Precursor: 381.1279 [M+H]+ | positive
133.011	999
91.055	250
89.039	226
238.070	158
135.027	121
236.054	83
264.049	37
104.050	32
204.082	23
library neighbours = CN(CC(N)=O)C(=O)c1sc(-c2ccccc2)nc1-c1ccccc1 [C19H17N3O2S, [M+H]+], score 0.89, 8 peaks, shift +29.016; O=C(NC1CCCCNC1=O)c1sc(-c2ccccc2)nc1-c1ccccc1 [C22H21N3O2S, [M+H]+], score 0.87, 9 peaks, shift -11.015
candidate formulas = C15H25ClF4O2S (+1.7 ppm), C21H20N2O3S (+3.1 ppm), C20H22ClFO4 (+4.1 ppm), C9H20F4N8S2 (+4.7 ppm), C10H17F5N6O4 (-6.6 ppm); 141 CHNOPSFCl formulas within 10 ppm
formula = C21H20N2O3S
precursor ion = C21H21N2O3S+
groups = amide, benzene ring, thiazole
smiles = O=C(NCC1COCCO1)c1sc(-c2ccccc2)nc1-c1ccccc1
instrument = Bruker timsTOF Pro 2
collision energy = 60 eV
ccs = 192.7
